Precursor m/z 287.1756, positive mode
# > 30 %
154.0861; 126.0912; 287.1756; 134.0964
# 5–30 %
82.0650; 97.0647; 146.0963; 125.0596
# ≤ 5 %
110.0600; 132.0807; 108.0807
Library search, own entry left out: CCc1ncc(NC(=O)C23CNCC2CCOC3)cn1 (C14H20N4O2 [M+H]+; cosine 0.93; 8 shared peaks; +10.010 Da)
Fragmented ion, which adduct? [M+H]+
Monoisotopic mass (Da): 286.1681
Which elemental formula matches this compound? C17H22N2O2
What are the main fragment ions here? 154.0861 C8H12NO2+, 134.0964 C9H12N+, 126.0912 C7H12NO+, 97.0647 C6H9O+, 82.0650 C5H8N+
Common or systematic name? rac-2-[(3aR,7aR)-octahydropyrano[3,4-c]pyrrole-3a-carbonyl]-1,2,3,4-tetrahydroisoquinoline
Tentative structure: O=C(N1CCc2ccccc2C1)C12CNCC1CCOC2
Which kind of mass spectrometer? Orbitrap ID-X
Which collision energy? NCE 30
